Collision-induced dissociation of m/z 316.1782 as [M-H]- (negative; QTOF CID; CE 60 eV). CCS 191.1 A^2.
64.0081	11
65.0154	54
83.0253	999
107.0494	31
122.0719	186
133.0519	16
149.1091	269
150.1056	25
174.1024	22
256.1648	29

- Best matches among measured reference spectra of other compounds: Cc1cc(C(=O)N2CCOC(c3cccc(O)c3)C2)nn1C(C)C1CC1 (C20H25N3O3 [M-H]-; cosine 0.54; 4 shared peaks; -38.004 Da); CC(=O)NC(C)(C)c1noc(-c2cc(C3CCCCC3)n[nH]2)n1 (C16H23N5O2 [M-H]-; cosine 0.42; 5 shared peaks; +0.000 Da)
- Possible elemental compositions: C16H23N5O2 (+1.0 ppm), C11H26F3N5S (-2.0 ppm), C13H27ClF3N3 (+2.9 ppm), C15H28ClN3O2 (-4.8 ppm), C10H25F2N5O4 (-6.3 ppm); 15 CHNOPSFCl formulas within 10 ppm
- Which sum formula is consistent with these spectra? C16H23N5O2
- Major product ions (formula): 149.1091 C9H13N2-, 122.0719 C6H8N3-, 83.0253 C3H3N2O-, 65.0154 C3HN2-
- Can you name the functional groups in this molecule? amide, pyrazole
- Any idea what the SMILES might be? Cc1nc(C(C)(C)NC(=O)c2cc(C3CCCCC3)[nH]n2)no1
